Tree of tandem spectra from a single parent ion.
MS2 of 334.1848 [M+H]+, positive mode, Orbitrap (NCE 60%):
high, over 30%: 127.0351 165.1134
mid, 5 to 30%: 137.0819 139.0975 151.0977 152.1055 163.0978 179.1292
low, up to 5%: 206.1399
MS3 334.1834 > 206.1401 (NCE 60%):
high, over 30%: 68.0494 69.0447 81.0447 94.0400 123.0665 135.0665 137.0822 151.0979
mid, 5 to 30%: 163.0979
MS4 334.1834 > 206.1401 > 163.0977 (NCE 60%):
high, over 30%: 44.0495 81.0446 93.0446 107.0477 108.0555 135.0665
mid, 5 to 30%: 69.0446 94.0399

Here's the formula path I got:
C17H22F2N5+ -(C7H6F2)-> C10H16N5+ -(C2H5N)-> C8H11N4+
Q: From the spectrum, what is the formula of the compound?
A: C17H21F2N5
Q: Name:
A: 4-{4-[(2,4-difluorophenyl)methyl]piperazin-1-yl}-N-ethylpyrimidin-2-amine
Q: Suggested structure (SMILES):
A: C1CN(c2ccnc(NCC)n2)CCN1Cc1ccc(F)cc1F
